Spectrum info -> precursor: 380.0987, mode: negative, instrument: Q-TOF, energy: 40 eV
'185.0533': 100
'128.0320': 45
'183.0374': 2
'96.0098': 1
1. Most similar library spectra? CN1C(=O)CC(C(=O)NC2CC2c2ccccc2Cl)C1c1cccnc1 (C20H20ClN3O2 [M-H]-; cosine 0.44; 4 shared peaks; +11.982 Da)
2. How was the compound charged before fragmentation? [M-H]-
3. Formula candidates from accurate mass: C18H18ClF2N3O2 (+1.1 ppm), C11H21ClN7O4P (-5.6 ppm), C11H23ClF3N5S2 (+6.4 ppm); 132 CHNOPSFCl formulas within 10 ppm
4. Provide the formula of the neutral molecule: C18H18ClF2N3O2
5. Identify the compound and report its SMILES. CN(CC(=O)NCC(=O)Nc1ccc(F)c(F)c1)Cc1cccc(Cl)c1
